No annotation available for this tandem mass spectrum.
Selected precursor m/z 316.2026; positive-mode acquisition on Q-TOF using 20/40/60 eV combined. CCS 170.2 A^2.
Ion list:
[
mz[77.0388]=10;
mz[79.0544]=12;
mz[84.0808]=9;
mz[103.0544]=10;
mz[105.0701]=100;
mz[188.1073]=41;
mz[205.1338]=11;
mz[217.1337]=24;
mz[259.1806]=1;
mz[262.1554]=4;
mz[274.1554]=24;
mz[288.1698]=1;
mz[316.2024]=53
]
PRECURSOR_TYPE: [M+H]+
So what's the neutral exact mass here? 315.1947
The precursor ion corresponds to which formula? C18H26N3O2+
Assign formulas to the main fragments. 274.1554 C15H20N3O2+; 217.1337 C13H17N2O+; 188.1073 C12H14NO+; 105.0701 C8H9+; 79.0544 C6H7+
What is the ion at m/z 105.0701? C8H9+
The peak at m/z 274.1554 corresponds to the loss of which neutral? C3H6
Informative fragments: 77.0388 = phenyl
Molecular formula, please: C18H25N3O2
RDB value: 8
Functional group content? amide; lactam; tertiary amine; benzene ring
Common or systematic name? 2-(2-methylazetidin-1-yl)-N-({3-[(2-oxopyrrolidin-1-yl)methyl]phenyl}methyl)acetamide
What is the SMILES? c1(CNC(=O)CN2CCC2C)cccc(CN2CCCC2=O)c1
